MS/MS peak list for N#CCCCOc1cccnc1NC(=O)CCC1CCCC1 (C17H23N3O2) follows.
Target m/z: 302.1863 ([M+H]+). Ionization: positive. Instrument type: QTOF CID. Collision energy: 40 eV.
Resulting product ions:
<peaks>
[79.0546, 8] C6H7+
[93.0450, 2] C5H5N2+
[94.0292, 2] C5H4NO+
[107.0859, 3] C8H11+
[110.0480, 17] C5H6N2O+
[111.0557, 51] C5H7N2O+
[161.0717, 3] C9H9N2O+
[178.0984, 100] C9H12N3O+
</peaks>
